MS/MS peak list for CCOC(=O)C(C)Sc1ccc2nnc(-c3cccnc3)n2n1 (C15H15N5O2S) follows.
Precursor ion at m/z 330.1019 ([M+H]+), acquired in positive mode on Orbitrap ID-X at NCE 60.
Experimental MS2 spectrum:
dominant: 105.0443; 123.0133; 169.0631; 198.0770 [C10H8N5+]; 229.0415
intermediate: 58.9947 [C2H3S+]; 77.0051 [C2H5OS+]; 79.0413 [C5H5N+]; 91.0412; 142.0522; 163.0384; 168.0553; 200.0274; 203.0383 [C9H7N4S+]; 228.0338 [C10H6N5S+]; 256.0648 [C12H10N5S+]
